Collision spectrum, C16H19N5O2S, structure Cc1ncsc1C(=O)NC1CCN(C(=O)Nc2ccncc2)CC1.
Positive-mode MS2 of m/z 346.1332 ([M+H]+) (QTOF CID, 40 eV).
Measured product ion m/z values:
84.082 / 6 = C5H10N+, 100.022 / 2 = C4H6NS+, 121.040 / 100 = C6H5N2O+, 126.001 / 16 = C5H4NOS+, 226.102 / 3 = C10H16N3OS+
